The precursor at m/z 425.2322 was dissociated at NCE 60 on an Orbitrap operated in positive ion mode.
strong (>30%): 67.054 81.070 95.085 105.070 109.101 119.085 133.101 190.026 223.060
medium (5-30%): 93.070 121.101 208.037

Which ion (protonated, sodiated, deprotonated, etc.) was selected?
[M+H-H2O]+
Product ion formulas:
133.101 C10H13+; 109.101 C8H13+; 95.085 C7H11+
Suggest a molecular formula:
C26H34O6
Degree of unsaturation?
10
Predicted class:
Coumarins and derivatives
What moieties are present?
alcohol; methoxy; benzene ring
Structure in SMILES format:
COc1cc2ccc(=O)oc2c(OC)c1OCC1C(C)=CCC2C(C)(C)C(O)CCC12C
What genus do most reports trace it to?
Achillea
